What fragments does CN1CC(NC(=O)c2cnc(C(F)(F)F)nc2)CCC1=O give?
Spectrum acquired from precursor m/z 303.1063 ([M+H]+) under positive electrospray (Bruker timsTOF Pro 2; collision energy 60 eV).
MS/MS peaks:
mz,intensity,formula
68.9951,13,CF3+
120.0065,100,
125.0154,9,
147.0173,58,C5H2F3N2+
150.0472,15,
153.0273,5,
175.0137,87,
188.0439,7,C7H5F3N3+
CCS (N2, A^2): 171.8
